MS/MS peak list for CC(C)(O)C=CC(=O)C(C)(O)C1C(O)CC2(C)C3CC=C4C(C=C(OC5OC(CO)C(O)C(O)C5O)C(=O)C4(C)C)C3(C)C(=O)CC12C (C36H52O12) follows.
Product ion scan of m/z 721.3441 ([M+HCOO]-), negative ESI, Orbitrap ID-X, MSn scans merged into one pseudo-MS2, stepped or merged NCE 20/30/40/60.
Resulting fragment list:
59.013  65
71.013  23
85.029  24
89.024  21
95.050  18
101.024  24
111.081  27
121.066  21
122.037  35
135.081  22
137.061  44
138.069  20
153.092  30
187.076  34
201.091  100
321.185  25
341.173  41
411.217  34
495.273  24
675.337  78
